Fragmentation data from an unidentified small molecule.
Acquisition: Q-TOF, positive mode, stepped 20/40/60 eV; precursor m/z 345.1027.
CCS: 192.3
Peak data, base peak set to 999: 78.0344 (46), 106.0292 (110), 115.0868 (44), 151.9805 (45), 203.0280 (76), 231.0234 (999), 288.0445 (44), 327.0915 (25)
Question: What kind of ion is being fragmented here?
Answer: [M+H]+
Question: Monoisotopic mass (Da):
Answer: 344.0943
Question: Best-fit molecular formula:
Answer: C16H16N4O3S
Question: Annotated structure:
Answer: O=C(CNC(=O)c1sccc1NC(=O)c1ccncc1)NC1CC1
